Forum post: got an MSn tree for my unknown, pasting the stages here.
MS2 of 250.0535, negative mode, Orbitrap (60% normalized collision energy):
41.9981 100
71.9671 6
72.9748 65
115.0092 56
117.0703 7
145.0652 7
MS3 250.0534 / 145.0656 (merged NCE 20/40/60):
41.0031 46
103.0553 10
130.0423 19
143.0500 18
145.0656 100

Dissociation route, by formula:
C12H12NO3S-, minus C2H3NO2S gives C10H9O-
Question: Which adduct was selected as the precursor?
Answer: [M-H]-
Question: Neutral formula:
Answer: C12H13NO3S
Question: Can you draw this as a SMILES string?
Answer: O=C(O)C1CSC(Cc2ccccc2)C(=O)N1
Question: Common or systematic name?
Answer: 6-benzyl-5-oxothiomorpholine-3-carboxylic acid
